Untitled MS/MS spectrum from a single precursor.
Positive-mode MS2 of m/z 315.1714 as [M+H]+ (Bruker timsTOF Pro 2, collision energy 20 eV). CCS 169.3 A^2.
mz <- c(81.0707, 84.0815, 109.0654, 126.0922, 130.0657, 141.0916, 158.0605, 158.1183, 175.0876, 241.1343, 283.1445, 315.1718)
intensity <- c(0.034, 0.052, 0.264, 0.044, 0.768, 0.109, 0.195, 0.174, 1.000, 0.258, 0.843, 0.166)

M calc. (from [M+H]+): 315.1714 - 1.0073 = 314.1641 Da
Even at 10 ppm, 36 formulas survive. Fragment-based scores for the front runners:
C18H22N2O3 +3.4 ppm, 100%
C12H23N6O2P +6.7 ppm, 95%
C11H19FN8O2 +8.4 ppm, 95%
Preferred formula C18H22N2O3 -- +3.4 ppm, RDBE 9, strongest fragment support.
Sub-formulas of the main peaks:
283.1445 C17H19N2O2+, loss of methanol (CH4O)
241.1343 C15H17N2O+, loss of C3H6O2
175.0876 C10H11N2O+, loss of C8H12O2
158.1183 C8H16NO2+, loss of C10H7NO
158.0605 C10H8NO+, loss of C8H15NO2
130.0657 C9H8N+, loss of C9H15NO3; indolylmethyl (quinolinium)
109.0654 C7H9O+, loss of C11H14N2O2
The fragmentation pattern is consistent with [nH]1cc(CC(=O)NC2(CC(=O)OC)CCCC2)c2ccccc12, formula C18H22N2O3.
